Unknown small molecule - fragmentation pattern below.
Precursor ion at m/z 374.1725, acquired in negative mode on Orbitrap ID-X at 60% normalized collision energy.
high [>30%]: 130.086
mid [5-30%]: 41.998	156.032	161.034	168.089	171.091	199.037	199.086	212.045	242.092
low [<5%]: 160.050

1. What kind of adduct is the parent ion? [M-H]-
2. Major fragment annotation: 41.998 CNO-
3. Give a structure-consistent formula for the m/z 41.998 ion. CNO-
4. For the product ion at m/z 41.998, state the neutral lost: C18H24N2O4
5. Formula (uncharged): C19H25N3O5
6. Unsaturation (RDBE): 9
7. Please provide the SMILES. CC(C)CC(NC(=O)C(C(C)C)n1c(=O)[nH]c2ccccc2c1=O)C(=O)O
8. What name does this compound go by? EiM07-17670
